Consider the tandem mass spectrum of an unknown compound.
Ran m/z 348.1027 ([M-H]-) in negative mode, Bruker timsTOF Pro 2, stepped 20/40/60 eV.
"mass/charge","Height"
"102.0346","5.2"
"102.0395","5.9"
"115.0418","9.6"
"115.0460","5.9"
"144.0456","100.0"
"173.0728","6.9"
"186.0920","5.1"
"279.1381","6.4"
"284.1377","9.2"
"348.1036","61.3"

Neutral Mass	349.1096
Precursor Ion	C16H18N3O4S-
Fragments	144.0456 C9H6NO-; 102.0395 C4H8NS-
Formula	C16H19N3O4S
Rdbe	9
Groups	amide, sulfonamide, benzene ring, piperidine
Smiles	CNC(=O)C1CCCCN1S(=O)(=O)c1ccccc1-c1ccno1
